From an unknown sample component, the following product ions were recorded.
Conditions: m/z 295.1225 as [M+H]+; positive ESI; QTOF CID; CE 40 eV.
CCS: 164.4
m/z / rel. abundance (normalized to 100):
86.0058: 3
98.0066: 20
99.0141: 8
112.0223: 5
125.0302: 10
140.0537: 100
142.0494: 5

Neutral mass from [M+H]+: 295.1225 - 1.0073 = 294.1152 Da.
Elemental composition C13H18N4O2S (+0.6 ppm, RDBE 7), picked from 32 formulas within 10 ppm.
So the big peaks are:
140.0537 C7H10NS+, loss of C6H9N3O2
125.0302 C6H7NS+, loss of C7H12N3O2
112.0223 C5H6NS+, loss of C8H13N3O2
Product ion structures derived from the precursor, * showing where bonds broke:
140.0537 *C(C)(CC)c1nccs1
112.0223 *C(*)(C)c1nccs1
Note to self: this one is CCC(C)(NC(=O)Nc1c(C)noc1C)c1nccs1, C13H18N4O2S.
